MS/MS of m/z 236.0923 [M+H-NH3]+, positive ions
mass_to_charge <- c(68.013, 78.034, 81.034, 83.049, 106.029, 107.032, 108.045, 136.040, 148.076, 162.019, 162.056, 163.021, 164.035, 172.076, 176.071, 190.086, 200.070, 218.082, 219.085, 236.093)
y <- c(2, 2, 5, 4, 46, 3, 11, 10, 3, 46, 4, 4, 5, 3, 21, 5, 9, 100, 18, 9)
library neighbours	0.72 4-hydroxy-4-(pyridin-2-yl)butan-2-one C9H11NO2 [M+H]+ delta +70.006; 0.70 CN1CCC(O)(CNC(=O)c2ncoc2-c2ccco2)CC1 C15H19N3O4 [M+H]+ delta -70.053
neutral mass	252.1110
candidate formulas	C12H16N2O4 (+2.2 ppm), C9H17FN2O5 (-2.3 ppm), C10H21FN2S2 (-5.7 ppm), C10H13FN6O (-7.6 ppm), C13H17FN2S (+7.6 ppm); 15 CHNOPSFCl formulas within 10 ppm
formula	C12H16N2O4
neutral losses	H2O (water) to 218.082
smiles	C(O)(C(=O)Nc1ccc(O)cc1C(N)=O)C(C)C
name	5-hydroxy-2-[(2R)-2-hydroxy-3-methylbutanamido]benzamide
instrument	Bruker timsTOF Pro 2
collision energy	20/40/60 eV combined
ccs	150.9
